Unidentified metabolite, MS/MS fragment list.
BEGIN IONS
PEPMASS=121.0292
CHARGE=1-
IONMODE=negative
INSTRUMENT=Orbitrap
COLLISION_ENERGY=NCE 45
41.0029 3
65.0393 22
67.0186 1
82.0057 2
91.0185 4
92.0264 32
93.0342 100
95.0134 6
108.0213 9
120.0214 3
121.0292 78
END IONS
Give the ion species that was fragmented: [M-H]-
Exact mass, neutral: 122.0368
What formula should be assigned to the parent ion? C7H5O2-
Fragment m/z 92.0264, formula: C6H4O-
What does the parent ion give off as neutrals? CO (carbon monoxide) to 93.0342
Top-ranked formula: C7H6O2
Molecule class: Organic oxygen compounds > Organooxygen compounds > Carbonyl compounds
Best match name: 3-hydroxybenzaldehyde
Structure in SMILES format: O=Cc1cccc(O)c1
